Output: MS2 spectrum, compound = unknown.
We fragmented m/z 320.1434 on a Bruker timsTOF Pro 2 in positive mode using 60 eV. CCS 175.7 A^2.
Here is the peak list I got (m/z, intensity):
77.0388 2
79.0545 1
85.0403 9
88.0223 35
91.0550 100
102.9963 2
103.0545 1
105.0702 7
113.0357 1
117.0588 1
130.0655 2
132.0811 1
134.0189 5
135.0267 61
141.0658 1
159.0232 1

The [M+H]+ assignment implies a neutral mass of 320.1434 - 1.0073 = 319.1361 Da.
Taking C16H21N3O2S from the 43 candidates at 10 ppm (+2.1 ppm error, RDBE 8).
Working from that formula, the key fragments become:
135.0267 C8H7S+, loss of C8H15N3O2
105.0702 C8H9+, loss of C8H13N3O2S
91.0550 C7H7+, loss of C9H15N3O2S; benzyl/tropylium
88.0223 C3H6NS+, loss of C13H16N2O2
85.0403 C3H5N2O+, loss of C13H17NOS
Conclusion: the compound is N1(CC(=O)NC(=O)NCC=C)CCSCC1c1ccccc1, formula C16H21N3O2S.
